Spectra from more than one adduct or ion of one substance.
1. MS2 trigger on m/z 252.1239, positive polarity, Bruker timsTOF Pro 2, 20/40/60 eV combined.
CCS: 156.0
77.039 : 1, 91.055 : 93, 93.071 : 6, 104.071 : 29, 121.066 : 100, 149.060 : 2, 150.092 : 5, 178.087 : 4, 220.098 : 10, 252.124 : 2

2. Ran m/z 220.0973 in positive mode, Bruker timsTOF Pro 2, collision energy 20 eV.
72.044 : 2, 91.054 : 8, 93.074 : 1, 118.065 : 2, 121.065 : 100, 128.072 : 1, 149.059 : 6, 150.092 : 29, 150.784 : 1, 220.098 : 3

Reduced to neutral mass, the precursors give 251.1166 from 252.1239 as [M+H]+; 251.1162 from 220.0973 as [M+H-CH3OH]+.
{"formula": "C13H17NO4", "fragments": "from the [M+H]+ precursor, 220.098 C12H14NO3+; 121.066 C8H9O+; 104.071 C4H10NO2+; 93.071 C7H9+; 91.055 C7H7+", "smiles": "COC(=O)CCNC(=O)Cc1ccccc1OC", "name": "methyl 3-[2-(2-methoxyphenyl)acetamido]propanoate"}
